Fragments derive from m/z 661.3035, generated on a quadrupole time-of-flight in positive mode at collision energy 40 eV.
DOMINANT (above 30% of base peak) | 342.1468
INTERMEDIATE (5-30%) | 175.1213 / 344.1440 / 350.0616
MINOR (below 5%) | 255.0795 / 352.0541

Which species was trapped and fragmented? [2M+Na]+
Molecular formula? C13H25N3O4S
Rings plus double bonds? 3
Which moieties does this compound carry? amide, sulfonamide, morpholine
Please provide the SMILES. O=C(CC1CCCC1)NCCNS(=O)(=O)N1CCOCC1
Name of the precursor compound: 2-cyclopentyl-N-{2-[(morpholine-4-sulfonyl)amino]ethyl}acetamide
